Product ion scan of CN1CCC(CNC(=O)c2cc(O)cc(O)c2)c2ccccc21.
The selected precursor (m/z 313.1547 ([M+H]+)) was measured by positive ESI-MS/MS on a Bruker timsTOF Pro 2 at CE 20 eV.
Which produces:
over 30%: 160.1127 [C11H14N+]	313.1547 [C18H21N2O3+] | 5 to 30%: 137.0243 [C7H5O3+] | up to 5%: 132.0810 [C9H10N+]	144.0812 [C10H10N+]	158.0972 [C11H12N+]	159.1057 [C11H13N+]
